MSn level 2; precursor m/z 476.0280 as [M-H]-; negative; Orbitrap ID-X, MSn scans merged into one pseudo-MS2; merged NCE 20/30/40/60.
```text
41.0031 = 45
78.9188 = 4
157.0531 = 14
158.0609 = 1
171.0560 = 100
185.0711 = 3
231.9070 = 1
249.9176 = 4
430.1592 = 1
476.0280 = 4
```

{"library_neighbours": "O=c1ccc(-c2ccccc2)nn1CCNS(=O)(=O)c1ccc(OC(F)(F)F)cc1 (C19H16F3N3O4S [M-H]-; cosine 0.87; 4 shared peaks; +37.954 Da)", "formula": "C20H20BrN3O4S", "fragments": "249.9176 C6H5BrNO3S-, 185.0711 C11H9N2O-, 171.0560 C10H7N2O-, 78.9188 Br-", "diagnostic_ions": "78.9188 = bromide", "rdbe": "12", "smiles": "CCOc1ccc(Br)cc1S(=O)(=O)NCCn1nc(-c2ccccc2)ccc1=O"}
